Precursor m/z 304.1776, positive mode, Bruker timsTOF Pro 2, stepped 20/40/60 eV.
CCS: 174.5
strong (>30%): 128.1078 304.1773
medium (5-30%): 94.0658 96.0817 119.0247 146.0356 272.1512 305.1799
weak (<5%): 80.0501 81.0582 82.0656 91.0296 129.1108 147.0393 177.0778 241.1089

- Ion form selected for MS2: [M+H]+
- Provide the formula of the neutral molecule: C15H21N5O2
- Canonical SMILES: COC1CC(CN(C)C(=O)c2ccc3nncn3c2)N(C)C1
